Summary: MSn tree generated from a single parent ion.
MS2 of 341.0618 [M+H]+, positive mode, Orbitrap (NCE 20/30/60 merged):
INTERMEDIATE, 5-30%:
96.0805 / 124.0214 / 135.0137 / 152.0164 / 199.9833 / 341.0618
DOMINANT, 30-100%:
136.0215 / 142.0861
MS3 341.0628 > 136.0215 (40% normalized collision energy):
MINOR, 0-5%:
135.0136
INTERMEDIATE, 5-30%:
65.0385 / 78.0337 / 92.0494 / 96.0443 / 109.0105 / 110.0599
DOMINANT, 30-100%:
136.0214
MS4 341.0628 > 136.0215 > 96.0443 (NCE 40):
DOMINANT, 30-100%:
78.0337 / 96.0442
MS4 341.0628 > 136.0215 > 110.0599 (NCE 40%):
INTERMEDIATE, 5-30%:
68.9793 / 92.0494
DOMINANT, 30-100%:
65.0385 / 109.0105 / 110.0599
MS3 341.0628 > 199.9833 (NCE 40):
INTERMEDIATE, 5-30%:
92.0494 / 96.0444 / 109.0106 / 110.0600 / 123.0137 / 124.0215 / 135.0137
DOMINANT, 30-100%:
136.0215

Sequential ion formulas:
C14H17N2O4S2+ -(C7H11NO4S)-> C7H6NS+
C14H17N2O4S2+ -(C7H11NO2)-> C7H6NO2S2+
- Candidate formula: C14H16N2O4S2
- Proposed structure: CCC1C(C(=O)O)CCN1S(=O)(=O)c1cnc2ccsc2c1
